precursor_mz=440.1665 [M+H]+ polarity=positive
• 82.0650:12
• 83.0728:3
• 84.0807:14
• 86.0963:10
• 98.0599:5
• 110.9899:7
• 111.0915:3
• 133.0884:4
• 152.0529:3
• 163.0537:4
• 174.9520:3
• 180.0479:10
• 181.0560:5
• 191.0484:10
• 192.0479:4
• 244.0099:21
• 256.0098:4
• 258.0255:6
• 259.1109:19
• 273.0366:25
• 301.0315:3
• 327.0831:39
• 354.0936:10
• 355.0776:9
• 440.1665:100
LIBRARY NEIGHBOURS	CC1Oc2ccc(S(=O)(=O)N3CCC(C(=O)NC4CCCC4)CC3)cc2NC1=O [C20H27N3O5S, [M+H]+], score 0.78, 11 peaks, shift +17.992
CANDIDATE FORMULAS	C15H27ClF5N5S (-0.8 ppm), C20H29N3O4S2 (-1.7 ppm), C22H23FN5O2P (+4.3 ppm), C14H27Cl2N9O3 (-4.9 ppm); 97 CHNOPSFCl formulas within 5 ppm
FORMULA	C20H29N3O4S2
FRAGMENTS	354.0936 C15H20N3O3S2+, 327.0831 C14H19N2O3S2+, 259.1109 C11H19N2O3S+, 244.0099 C9H10NO3S2+, 191.0484 C6H11N2O3S+, 180.0479 C9H10NOS+, 84.0807 C5H10N+, 82.0650 C5H8N+
DIAGNOSTIC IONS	84.0807 = tetrahydropyridinium (piperidine type)
GROUPS	amide; sulfonamide; piperidine; pyrrolidine; thiophene
SMILES	O=C(NC1CCCC1)C1CCN(S(=O)(=O)c2cc(C(=O)N3CCCC3)cs2)CC1
NAME	N-CYCLOPENTYL-1-{[4-(PYRROLIDINE-1-CARBONYL)THIOPHEN-2-YL]SULFONYL}PIPERIDINE-4-CARBOXAMIDE
INSTRUMENT	Orbitrap ID-X
COLLISION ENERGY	NCE 20/30/45/60 merged
